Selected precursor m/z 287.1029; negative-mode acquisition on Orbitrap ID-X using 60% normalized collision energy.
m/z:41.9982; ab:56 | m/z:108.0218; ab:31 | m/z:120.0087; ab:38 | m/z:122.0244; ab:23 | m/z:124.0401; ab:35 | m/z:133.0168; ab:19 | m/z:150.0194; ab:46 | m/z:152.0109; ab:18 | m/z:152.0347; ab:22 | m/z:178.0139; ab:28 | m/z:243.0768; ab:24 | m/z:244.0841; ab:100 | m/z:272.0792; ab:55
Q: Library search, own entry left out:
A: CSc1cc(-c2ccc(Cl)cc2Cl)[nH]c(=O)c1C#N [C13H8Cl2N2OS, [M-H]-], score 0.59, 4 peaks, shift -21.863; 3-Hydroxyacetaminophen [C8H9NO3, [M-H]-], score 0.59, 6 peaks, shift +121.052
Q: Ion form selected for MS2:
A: [M-H]-
Q: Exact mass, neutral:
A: 288.1110
Q: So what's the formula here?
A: C15H16N2O4
Q: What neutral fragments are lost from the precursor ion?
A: CH3 (a methyl radical) to 272.0792
Q: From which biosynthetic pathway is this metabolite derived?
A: Alkaloids; Anthranilic acid alkaloids
Q: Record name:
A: Oxotomaymycin
Q: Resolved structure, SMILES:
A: CC=C1CC2C(=O)Nc3cc(O)c(OC)cc3C(=O)N2C1
Q: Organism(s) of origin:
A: Streptomyces achromogenes
